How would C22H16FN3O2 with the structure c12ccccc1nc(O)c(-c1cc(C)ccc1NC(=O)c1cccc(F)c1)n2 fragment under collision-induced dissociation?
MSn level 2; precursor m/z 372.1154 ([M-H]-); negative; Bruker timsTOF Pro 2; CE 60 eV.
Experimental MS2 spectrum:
75.0243(1.000) <C6H3->
95.0308(0.592) <C6H4F->
132.0317(0.053)
133.0410(0.055)
231.0822(0.083)
232.0890(0.991)
233.0880(0.043)
248.0824(0.056) <C15H10N3O->
326.1162(0.023)
